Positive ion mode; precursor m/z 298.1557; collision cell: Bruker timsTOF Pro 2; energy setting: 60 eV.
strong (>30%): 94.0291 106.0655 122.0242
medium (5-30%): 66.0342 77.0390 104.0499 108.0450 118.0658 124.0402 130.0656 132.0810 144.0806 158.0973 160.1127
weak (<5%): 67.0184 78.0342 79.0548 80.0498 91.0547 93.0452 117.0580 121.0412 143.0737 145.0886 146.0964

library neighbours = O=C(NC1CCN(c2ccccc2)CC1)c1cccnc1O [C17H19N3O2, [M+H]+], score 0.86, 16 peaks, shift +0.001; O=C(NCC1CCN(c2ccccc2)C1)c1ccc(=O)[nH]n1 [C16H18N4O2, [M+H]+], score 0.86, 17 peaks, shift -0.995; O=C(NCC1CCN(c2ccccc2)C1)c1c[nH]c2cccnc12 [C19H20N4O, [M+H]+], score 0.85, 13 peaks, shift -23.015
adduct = [M+H]+
neutral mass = 297.1477
candidate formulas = C17H19N3O2 (+2.3 ppm), C9H24ClN7S (-6.1 ppm), C13H25ClFNO3 (-7.7 ppm); 22 CHNOPSFCl formulas within 10 ppm
formula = C17H19N3O2
groups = amide; aniline nitrogen; benzene ring; pyridine; pyrrolidine
smiles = O=C(NCC1CCN(c2ccccc2)C1)c1cccnc1O
